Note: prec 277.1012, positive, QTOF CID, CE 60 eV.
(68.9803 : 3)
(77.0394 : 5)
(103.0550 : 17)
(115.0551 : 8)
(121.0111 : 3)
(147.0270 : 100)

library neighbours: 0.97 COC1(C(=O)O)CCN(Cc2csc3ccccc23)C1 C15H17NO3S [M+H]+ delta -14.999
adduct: [M+H]+
formula: C14H16N2O2S
fragments: 147.0270 C9H7S+, 77.0394 C6H5+
rdbe: 8
smiles: NC(=O)C1COCCN1Cc1csc2ccccc12
